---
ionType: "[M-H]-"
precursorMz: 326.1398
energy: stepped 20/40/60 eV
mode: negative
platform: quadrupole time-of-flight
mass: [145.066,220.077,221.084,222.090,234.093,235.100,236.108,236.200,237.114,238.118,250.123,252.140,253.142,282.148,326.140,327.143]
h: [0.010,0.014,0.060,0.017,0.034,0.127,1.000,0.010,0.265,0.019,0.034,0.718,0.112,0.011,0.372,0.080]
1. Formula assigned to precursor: C19H20NO4-
2. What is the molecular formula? C19H21NO4
3. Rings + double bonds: 10
4. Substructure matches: carboxylic acid, methoxy, benzene ring, pyridine
5. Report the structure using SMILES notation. COc1cc(C)c(-c2cncc(C3OCCC3C(=O)O)c2)c(C)c1
6. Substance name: rac-(2R,3R)-2-[5-(4-methoxy-2,6-dimethylphenyl)pyridin-3-yl]oxolane-3-carboxylic acid
